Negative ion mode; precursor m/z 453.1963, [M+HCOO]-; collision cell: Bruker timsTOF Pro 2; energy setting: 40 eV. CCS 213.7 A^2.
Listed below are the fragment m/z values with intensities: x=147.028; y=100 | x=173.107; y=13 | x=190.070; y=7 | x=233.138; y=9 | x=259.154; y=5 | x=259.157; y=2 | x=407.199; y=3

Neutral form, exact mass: 408.1984. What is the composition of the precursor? C24H29N4O3S-. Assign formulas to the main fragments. 190.070 C11H12NS-, 173.107 C11H13N2-, 147.028 C9H7S-. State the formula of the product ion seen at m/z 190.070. C11H12NS-. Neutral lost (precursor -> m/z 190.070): C13H17N3O3. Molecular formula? C23H28N4OS. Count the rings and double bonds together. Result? 12. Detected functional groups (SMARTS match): aniline nitrogen, urea, benzene ring, pyridine, piperidine, thiophene. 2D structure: Cc1c(C(C)NC(=O)NCC2CCN(c3ccncc3)CC2)sc2ccccc12. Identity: 3-[(1R)-1-(3-methyl-1-benzothiophen-2-yl)ethyl]-1-{[1-(pyridin-4-yl)piperidin-4-yl]methyl}urea.
